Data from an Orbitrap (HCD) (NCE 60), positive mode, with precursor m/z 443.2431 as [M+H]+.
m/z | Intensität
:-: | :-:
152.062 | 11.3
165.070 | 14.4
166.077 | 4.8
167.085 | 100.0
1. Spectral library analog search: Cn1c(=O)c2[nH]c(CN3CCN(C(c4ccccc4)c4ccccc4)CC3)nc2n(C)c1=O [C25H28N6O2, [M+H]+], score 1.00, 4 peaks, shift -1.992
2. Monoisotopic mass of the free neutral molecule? 442.2369
3. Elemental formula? C27H30N4O2
4. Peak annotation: 167.085 C13H11+, 166.077 C13H10+, 165.070 C13H9+
5. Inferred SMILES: O=C(c1cc(C2CCOCC2)ncn1)N1CCN(C(c2ccccc2)c2ccccc2)CC1
